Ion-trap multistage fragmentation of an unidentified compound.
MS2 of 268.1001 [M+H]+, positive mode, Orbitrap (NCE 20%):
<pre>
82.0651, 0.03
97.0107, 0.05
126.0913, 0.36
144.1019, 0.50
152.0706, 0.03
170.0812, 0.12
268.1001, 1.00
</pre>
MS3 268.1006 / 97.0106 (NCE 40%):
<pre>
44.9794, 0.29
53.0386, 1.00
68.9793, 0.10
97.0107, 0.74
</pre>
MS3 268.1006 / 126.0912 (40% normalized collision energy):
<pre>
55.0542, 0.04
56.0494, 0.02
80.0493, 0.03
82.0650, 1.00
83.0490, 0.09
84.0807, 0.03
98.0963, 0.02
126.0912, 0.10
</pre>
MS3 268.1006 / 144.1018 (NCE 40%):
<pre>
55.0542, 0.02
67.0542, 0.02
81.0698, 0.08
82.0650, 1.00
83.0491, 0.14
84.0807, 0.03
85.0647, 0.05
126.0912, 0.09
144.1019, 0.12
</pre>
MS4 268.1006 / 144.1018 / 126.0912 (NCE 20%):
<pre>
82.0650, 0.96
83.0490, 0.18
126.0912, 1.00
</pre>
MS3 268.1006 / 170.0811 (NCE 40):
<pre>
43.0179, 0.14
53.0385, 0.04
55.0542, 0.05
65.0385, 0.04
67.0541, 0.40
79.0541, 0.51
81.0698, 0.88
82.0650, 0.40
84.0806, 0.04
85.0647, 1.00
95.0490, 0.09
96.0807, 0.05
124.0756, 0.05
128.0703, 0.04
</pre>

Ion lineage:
C13H18NO3S+, minus C8H13NO3 gives C5H5S+
C13H18NO3S+, minus C6H6O2S gives C7H12NO+
C13H18NO3S+, minus C6H4OS gives C7H14NO2+, minus H2O gives C7H12NO+
C13H18NO3S+, minus C5H6S gives C8H12NO3+
Candidate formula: C13H17NO3S. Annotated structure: O=C(O)CC1CCN(C(=O)Cc2cccs2)CC1.
